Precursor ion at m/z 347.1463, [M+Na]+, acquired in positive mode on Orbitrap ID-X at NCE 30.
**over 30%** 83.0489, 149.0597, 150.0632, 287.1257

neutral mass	324.1573
formula	C17H24O6
fragments	287.1257 C15H20NaO4+; 149.0597 C9H9O2+; 83.0489 C5H7O+
class	Monoterpenoids
np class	Terpenoids / Sesquiterpenoids
smiles	CC=C(C)C(=O)OC1C=C(CO)C(=O)C(OC(C)=O)C1C(C)C
reported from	Sphaeranthus suaveolens
